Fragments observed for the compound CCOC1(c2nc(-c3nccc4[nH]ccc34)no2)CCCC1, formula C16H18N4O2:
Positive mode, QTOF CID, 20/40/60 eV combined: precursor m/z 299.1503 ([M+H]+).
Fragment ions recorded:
299.151 [1.000] [C16H19N4O2+]
253.109 [0.181] [C14H13N4O+]
187.062 [0.067] [C9H7N4O+]
159.067 [0.131] [C8H7N4+]
144.056 [0.138]
117.045 [0.200] [C7H5N2+]
113.096 [0.620] [C7H13O+]
95.050 [0.028] [C6H7O+]
85.065 [0.742] [C5H9O+]
67.055 [0.165] [C5H7+]
